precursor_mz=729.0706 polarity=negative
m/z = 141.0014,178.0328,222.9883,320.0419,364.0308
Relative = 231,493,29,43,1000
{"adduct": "[2M-H]-", "formula": "C16H15NO5S2", "precursor_ion": "C32H29N2O10S4-", "groups": "carboxylic acid, amide, sulfone, benzene ring, pyrrolidine, thiophene", "smiles": "C(=O)(c1ccc(S(=O)(=O)c2ccccc2)s1)N1CCCC1C(=O)O", "instrument": "Bruker timsTOF Pro 2", "collision_energy": "20/40/60 eV combined", "ccs": "239.0"}
